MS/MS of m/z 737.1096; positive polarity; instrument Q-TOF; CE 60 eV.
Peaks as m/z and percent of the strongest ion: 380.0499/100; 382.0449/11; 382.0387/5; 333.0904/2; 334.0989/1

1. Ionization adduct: [2M+Na]+
2. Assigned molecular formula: C17H15N3O2S2
3. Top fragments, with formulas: 380.0499 C17H15N3NaO2S2+
